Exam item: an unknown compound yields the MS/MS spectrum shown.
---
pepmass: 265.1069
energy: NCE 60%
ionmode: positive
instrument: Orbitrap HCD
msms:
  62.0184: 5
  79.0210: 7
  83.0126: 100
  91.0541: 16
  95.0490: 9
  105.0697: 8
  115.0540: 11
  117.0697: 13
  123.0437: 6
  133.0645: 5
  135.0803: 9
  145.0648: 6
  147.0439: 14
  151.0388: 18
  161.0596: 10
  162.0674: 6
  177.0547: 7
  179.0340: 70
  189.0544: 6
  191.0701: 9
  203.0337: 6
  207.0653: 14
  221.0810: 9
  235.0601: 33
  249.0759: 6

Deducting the [M+H]+ adduct from the precursor gives 265.1069 - 1.0073 = 264.0996 Da.
Formula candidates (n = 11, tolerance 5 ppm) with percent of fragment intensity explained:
C12H18F2O2S +0.3 ppm, 84%
C14H16O5 -0.6 ppm, 96%
C8H17N4O4P +3.3 ppm, 83%
Formula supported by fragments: C14H16O5, -0.6 ppm, RDBE 7.
The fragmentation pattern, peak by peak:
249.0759 C13H13O5+, loss of CH4
235.0601 C12H11O5+, loss of C2H6
221.0810 C12H13O4+, loss of C2H4O
207.0653 C11H11O4+, loss of C3H6O
203.0337 C11H7O4+, loss of C3H10O
191.0701 C11H11O3+, loss of C3H6O2 (methyl acetate or propionic acid)
189.0544 C11H9O3+, loss of C3H8O2
Detected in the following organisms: Leucas inflata, Juniperus sabina
The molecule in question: 4,7,8-trimethoxy-3,5-dimethylchromen-2-one (C14H16O5), SMILES COc1cc(C)c2c(OC)c(C)c(=O)oc2c1OC.
